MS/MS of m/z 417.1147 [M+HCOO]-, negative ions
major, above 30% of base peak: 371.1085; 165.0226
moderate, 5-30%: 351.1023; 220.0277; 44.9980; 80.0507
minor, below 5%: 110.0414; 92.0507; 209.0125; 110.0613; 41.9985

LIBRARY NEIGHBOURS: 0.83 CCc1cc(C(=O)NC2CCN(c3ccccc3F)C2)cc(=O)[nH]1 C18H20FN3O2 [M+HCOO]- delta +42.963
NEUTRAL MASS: 372.1165
FORMULA: C16H19ClF2N4O2
PRECURSOR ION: C17H20ClF2N4O4-
RDBE: 8
SMILES: Cn1c(CNC(=O)N2CCC(F)(F)C(CO)C2)nc2cccc(Cl)c21
INSTRUMENT: Orbitrap ID-X
COLLISION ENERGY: merged NCE 15/20/60
